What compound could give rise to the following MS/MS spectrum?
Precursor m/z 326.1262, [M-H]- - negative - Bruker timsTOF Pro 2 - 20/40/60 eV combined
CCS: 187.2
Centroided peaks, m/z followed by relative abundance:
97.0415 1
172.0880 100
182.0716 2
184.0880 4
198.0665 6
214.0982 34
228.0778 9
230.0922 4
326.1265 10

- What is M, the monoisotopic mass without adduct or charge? 327.1331
- Precursor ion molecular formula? C16H16N5O3-
- Which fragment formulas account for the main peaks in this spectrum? 230.0922 C12H12N3O2-; 228.0778 C12H10N3O2-; 214.0982 C12H12N3O-; 198.0665 C11H8N3O-; 184.0880 C11H10N3-; 172.0880 C10H10N3-
- Annotate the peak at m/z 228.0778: C12H10N3O2-
- Product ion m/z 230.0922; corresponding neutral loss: C4H4N2O
- Candidate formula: C16H17N5O3
- Rings/DBs: 11
- Which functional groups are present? amide, benzene ring, pyrazole
- Give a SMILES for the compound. Cc1noc(COCC(=O)Nc2cc(-c3ccccc3C)n[nH]2)n1
